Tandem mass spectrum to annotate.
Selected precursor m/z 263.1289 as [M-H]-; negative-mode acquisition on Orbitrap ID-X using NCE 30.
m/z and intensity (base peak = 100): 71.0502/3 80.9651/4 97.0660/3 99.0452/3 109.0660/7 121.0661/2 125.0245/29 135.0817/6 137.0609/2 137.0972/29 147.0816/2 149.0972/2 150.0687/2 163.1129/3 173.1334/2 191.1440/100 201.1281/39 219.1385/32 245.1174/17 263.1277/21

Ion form [M-H]-; neutral M computed as 263.1289 + 1.0073 = 264.1362.
There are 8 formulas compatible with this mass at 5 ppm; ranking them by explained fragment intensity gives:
C15H20O4 +0.1 ppm, 99%
C9H21N4O3P +4.0 ppm, 99%
C13H22F2OS +0.9 ppm, 70%
C10H21ClN4O2 +3.3 ppm, 44%
C12H21FO5 -4.3 ppm, 16%
Rather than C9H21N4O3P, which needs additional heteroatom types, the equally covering C15H20O4 is selected (+0.1 ppm, RDBE 6).
Product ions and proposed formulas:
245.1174 C15H17O3-, loss of water (H2O)
219.1385 C14H19O2-, loss of carbon dioxide (CO2)
201.1281 C14H17O-, loss of CH2O3
191.1440 C13H19O-, loss of C2O3
Annotated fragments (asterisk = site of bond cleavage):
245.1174 *C12CC(C)=CCCC(C)C(=O)CC1=C(C)C(=O)O2
219.1385 *C(C)=C1CC(=O)C(C)CCC=C(C)CC1(*)O
To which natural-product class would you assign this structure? Terpenoids > Sesquiterpenoids
The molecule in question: (9E)-11a-hydroxy-3,6,10-trimethyl-6,7,8,11-tetrahydro-4H-cyclodeca[b]furan-2,5-dione (C15H20O4), SMILES CC1=CCCC(C)C(=O)CC2=C(C)C(=O)OC2(O)C1.
